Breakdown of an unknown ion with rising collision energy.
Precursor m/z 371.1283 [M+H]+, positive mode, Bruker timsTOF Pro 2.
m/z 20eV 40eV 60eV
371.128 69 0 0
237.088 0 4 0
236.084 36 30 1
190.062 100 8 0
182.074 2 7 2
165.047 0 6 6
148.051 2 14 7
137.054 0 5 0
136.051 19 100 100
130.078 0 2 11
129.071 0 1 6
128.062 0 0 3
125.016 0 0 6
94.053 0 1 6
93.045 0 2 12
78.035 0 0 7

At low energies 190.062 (C9H8N3O2+) dominates the spectrum; 136.051 (C6H6N3O+) does so at high energies.
Neutral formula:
C19H19ClN4O2
Output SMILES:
O=C(CCn1nc2ccccn2c1=O)N1CCC(c2ccc(Cl)cc2)C1
